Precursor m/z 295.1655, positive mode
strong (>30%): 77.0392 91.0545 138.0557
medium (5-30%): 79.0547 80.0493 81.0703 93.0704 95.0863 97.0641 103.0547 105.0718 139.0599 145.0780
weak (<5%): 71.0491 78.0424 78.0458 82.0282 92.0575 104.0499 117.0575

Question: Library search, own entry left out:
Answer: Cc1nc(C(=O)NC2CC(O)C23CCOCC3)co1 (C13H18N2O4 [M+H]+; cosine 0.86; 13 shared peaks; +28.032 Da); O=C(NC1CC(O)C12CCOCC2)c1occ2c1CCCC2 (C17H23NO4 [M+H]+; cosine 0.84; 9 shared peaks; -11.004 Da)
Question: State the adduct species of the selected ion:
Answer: [M+H]+
Question: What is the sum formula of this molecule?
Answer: C15H22N2O4
Question: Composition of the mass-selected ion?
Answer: C15H23N2O4+
Question: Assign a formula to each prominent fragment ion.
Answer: 138.0557 C7H8NO2+, 91.0545 C7H7+, 77.0392 C6H5+
Question: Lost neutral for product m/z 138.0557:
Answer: C8H15NO2
Question: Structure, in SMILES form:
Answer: CCCc1cc(C(=O)NC2CC(O)C23CCOCC3)no1
Question: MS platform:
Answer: Bruker timsTOF Pro 2
Question: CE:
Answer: 60 eV
Question: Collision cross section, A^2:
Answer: 170.7
